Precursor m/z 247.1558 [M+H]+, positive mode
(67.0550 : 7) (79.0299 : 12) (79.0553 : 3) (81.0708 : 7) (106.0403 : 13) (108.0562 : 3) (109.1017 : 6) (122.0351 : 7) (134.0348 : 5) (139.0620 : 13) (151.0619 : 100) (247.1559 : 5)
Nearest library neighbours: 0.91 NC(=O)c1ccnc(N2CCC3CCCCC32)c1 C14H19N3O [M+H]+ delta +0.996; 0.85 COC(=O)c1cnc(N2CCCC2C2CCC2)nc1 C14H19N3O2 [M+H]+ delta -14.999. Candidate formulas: C13H18N4O (+1.9 ppm), C10H19FN4O2 (-2.8 ppm), C13H26S2 (+3.8 ppm), C11H23N2O2P (-4.8 ppm), C12H22O5 (+7.3 ppm); 7 CHNOPSFCl formulas within 10 ppm. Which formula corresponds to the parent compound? C13H18N4O. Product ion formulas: 151.0619 C6H7N4O+; 139.0620 C5H7N4O+; 106.0403 C5H4N3+. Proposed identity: 6-(octahydro-1H-indol-1-yl)pyridazine-3-carboxamide. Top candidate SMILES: NC(=O)c1ccc(N2CCC3CCCCC32)nn1. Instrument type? Bruker timsTOF Pro 2. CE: 40 eV. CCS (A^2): 158.4.
